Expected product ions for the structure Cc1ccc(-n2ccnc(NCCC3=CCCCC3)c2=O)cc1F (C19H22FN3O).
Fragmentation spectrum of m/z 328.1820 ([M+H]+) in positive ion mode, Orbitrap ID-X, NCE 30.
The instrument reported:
above 30% of base peak:
232.0878
5-30%:
67.0539 109.1008 220.0878
below 5%:
328.1818
